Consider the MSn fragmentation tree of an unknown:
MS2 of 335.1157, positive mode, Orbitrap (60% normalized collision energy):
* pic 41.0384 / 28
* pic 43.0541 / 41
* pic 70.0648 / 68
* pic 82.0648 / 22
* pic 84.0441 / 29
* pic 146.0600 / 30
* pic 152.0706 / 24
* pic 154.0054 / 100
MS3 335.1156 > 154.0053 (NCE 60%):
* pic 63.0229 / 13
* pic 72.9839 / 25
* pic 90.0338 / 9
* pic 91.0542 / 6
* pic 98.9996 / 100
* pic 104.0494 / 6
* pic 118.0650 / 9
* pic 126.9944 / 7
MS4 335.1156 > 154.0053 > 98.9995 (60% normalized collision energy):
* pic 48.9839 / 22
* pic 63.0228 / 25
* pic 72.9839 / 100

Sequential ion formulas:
C17H20ClN2O3+ -(C10H15NO2)-> C7H5ClNO+ -(C2HNO)-> C5H4Cl+
Precursor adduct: [M+H]+
Provide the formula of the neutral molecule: C17H19ClN2O3
Proposed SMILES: N1(C(=O)c2oc(C(C)C)nc2C)CC(C)Oc2c(Cl)cccc21
